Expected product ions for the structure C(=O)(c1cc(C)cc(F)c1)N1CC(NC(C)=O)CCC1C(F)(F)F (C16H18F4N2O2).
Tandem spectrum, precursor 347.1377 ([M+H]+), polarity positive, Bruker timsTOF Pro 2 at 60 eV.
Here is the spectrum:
strong (>30%): 109.0451 [C7H6F+]
medium (5-30%): 83.0294 137.0413
